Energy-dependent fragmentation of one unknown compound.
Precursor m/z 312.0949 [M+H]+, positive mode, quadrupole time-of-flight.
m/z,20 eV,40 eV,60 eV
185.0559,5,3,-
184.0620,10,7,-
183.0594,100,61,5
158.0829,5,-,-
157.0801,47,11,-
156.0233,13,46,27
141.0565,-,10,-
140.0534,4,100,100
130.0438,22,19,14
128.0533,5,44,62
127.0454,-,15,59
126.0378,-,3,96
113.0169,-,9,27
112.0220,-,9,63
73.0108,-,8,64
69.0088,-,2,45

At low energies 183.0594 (C8H11N2OS+) dominates the spectrum; 140.0534 (C7H10NS+) does so at high energies.
1. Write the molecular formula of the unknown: C12H17N5OS2
2. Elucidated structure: CCc1nnc(NC(=O)NCC(C)c2ncc(C)s2)s1
